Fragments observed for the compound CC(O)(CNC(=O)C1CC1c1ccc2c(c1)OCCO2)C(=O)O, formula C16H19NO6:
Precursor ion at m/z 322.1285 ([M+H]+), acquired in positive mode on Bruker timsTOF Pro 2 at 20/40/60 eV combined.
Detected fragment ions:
- >30%: 131.050 [C9H7O+] 203.072 [C12H11O3+]
- 5-30%: 103.055 [C8H7+] 119.049 [C8H7O+] 159.045 [C10H7O2+] 175.076 [C11H11O2+] 322.132 [C16H20NO6+]
- <5%: 77.041 102.056 [C4H8NO2+] 107.050 [C7H7O+] 147.047 [C9H7O2+] 147.051 157.029 [C10H5O2+] 160.052 [C10H8O2+] 175.040 [C10H7O3+] 185.063 186.065 213.065
Ion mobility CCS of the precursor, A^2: 243.3
